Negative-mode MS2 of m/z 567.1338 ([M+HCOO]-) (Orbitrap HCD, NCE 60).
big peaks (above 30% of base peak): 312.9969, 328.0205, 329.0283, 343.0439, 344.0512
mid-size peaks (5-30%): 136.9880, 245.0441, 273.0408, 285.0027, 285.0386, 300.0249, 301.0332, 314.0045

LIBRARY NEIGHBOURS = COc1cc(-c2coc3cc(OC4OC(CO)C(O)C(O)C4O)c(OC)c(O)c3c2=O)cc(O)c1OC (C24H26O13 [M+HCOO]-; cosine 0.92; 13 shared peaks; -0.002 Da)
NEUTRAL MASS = 522.1373
FORMULA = C24H26O13
FRAGMENTS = 344.0512 C17H12O8-, 343.0439 C17H11O8-, 301.0332 C15H9O7-, 300.0249 C15H8O7-, 245.0441 C13H9O5-
SMILES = COc1cc(OC)c(-c2coc3cc(OC4OC(CO)C(O)C(O)C4O)c(OC)c(O)c3c2=O)cc1O
